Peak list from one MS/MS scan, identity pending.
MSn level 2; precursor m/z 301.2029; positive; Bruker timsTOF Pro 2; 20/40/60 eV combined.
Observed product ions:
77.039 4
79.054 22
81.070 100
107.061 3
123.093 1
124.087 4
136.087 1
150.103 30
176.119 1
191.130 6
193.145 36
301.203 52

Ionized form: [M+H]+. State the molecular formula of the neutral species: C17H24N4O. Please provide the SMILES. C1CC=CC1(C)C(=O)N1CCN(c2nc(C)cc(C)n2)CC1.
